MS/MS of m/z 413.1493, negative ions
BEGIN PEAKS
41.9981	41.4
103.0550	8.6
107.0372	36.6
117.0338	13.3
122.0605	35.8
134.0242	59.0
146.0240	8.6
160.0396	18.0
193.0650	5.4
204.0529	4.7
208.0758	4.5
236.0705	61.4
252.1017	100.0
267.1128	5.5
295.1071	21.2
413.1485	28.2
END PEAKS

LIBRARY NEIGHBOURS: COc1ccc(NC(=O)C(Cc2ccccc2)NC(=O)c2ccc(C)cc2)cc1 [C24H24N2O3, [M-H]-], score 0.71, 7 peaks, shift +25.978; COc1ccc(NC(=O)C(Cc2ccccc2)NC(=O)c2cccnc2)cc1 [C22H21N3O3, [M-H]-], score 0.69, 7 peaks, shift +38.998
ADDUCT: [M-H]-
NEUTRAL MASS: 414.1580
FORMULA: C25H22N2O4
SMILES: COc1cccc(NC(=O)C(Cc2ccccc2)NC(=O)c2cc3ccccc3o2)c1
NAME: EiM08-08779
INSTRUMENT: Orbitrap ID-X, MSn scans merged into one pseudo-MS2
COLLISION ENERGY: stepped or merged NCE 20/30/40/60
